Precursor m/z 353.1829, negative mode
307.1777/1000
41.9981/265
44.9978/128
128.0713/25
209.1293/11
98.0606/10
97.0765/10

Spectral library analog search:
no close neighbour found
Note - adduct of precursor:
[M+HCOO]-
Which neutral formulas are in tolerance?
C15H24N4O3 (-0.5 ppm), C14H28O7 (+3.9 ppm), C12H25FN4O4 (-4.2 ppm); 7 CHNOPSFCl formulas within 5 ppm
Which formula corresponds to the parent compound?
C15H24N4O3
Major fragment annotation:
307.1777 C15H23N4O3-; 41.9981 CNO-
Losses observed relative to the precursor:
CH2O2 (formic acid from the adduct) to 307.1777
Which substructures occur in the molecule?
urea, piperidine
Structural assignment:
CCNC(=O)N1CCCCC1c1nnc(C2CCOCC2)o1
MS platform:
Orbitrap ID-X
Collision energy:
stepped or merged NCE 15/20/60
